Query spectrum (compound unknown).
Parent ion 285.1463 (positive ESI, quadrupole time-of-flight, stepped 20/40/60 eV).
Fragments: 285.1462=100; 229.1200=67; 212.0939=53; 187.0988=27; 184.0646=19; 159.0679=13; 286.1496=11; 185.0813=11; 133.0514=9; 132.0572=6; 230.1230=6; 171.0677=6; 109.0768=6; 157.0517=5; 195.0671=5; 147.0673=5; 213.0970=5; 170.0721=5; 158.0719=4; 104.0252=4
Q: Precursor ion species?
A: [M+H]+
Q: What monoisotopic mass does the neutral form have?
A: 284.1386
Q: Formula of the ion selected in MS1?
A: C14H17N6O+
Q: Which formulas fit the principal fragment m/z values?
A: 229.1200 C11H13N6+, 212.0939 C11H10N5+, 187.0988 C10H11N4+
Q: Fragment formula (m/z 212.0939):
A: C11H10N5+
Q: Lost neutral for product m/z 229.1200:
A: C3H4O
Q: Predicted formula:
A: C14H16N6O
Q: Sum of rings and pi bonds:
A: 10
Q: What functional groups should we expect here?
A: aniline nitrogen, nitrile, piperidine
Q: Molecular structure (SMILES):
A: CCc1nc(C2CCCN(c3nccnc3C#N)C2)no1
Q: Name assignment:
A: 3-[3-(5-ethyl-1,2,4-oxadiazol-3-yl)piperidin-1-yl]pyrazine-2-carbonitrile
